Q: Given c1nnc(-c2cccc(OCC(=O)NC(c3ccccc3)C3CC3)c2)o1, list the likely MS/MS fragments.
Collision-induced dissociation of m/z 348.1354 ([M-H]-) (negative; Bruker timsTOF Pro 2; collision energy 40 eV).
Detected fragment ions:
strong (>30%): 118.028 [C7H4NO-] 161.034 [C8H5N2O2-]
medium (5-30%): 118.037 247.128
weak (<5%): 141.044
Collision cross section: 182.5
